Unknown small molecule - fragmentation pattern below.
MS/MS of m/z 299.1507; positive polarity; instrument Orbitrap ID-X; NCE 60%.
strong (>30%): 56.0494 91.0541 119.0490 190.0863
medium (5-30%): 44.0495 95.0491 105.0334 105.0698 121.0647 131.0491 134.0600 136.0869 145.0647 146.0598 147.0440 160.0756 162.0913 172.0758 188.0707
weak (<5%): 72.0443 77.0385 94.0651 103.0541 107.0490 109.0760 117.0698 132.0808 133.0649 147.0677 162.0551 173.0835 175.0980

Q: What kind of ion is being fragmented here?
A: [M+H]+
Q: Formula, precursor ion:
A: C16H19N4O2+
Q: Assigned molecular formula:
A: C16H18N4O2
Q: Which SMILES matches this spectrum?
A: Cc1cnc(NCCN2Cc3ccccc3OCC2=O)nc1
